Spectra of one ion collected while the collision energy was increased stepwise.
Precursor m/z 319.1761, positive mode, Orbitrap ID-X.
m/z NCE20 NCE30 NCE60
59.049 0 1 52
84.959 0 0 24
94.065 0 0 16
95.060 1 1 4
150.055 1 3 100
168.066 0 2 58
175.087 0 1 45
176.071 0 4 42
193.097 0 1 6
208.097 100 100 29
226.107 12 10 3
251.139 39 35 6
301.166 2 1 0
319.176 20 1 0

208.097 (C11H14NO3+) is most intense at low collision energy but is overtaken by 150.055 (C8H8NO2+) at high collision energy.
Q: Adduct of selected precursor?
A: [M+H]+
Q: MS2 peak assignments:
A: 251.139 C13H19N2O3+; 208.097 C11H14NO3+; 176.071 C10H10NO2+; 175.087 C10H11N2O+; 150.055 C8H8NO2+; 94.065 C6H8N+; 59.049 C3H7O+
Q: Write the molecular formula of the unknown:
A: C16H22N4O3
Q: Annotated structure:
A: COCCn1c(C)cc(C)c(C(=O)NCCn2cccn2)c1=O
